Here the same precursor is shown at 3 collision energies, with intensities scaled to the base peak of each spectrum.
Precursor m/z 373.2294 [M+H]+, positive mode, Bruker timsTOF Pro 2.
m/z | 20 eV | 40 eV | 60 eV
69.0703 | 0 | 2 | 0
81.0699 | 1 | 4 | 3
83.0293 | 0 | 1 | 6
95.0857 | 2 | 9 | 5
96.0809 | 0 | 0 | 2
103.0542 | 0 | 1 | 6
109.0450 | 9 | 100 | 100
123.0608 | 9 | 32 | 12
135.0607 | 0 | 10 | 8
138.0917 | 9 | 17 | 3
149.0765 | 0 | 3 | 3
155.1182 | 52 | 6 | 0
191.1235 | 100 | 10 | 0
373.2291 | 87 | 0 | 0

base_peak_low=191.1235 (C13H16F+); base_peak_high=109.0450 (C7H6F+)
1. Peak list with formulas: 191.1235 C13H16F+; 155.1182 C8H15N2O+; 138.0917 C8H12NO+; 135.0607 C9H8F+; 123.0608 C8H8F+; 109.0450 C7H6F+
2. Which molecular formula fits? C22H29FN2O2
3. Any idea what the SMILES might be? O=C1CCC(NC(=O)C2(Cc3cccc(F)c3)CCCCC2)C2(CCC2)N1
